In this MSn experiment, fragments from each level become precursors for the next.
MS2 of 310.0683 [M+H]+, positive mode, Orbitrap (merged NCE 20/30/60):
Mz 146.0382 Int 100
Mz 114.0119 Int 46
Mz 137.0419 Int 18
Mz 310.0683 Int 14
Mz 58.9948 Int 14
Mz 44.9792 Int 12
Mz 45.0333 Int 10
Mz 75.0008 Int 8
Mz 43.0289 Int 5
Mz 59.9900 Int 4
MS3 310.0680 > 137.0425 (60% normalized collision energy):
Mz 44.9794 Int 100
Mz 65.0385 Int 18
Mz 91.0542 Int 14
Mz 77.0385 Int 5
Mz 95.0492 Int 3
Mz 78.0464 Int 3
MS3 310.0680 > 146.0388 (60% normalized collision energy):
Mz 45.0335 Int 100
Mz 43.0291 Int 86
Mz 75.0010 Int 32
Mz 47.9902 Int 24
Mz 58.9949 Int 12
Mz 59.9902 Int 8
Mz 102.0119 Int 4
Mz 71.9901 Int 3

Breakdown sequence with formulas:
C13H16N3O2S2+ -(C5H7N3O2S)-> C8H9S+
C13H16N3O2S2+ -(C9H8OS)-> C4H8N3OS+
Write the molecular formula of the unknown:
C13H15N3O2S2
Give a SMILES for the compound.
COCc1nnc(NC(=O)CSc2ccc(C)cc2)s1
